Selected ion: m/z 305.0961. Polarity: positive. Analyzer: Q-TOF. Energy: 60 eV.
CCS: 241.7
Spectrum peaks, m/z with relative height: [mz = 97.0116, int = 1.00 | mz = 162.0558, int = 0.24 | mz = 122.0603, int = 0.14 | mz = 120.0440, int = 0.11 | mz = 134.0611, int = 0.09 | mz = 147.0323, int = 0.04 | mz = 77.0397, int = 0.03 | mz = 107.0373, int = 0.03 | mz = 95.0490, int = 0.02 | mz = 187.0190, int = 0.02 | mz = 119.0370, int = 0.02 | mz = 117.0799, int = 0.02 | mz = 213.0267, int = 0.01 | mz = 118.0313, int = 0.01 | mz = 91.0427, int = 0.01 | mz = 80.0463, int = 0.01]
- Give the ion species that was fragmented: [M+H]+
- What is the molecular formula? C15H16N2O3S
- Connectivity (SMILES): CNC(=O)c1cc(OC)ccc1NC(=O)Cc1cccs1
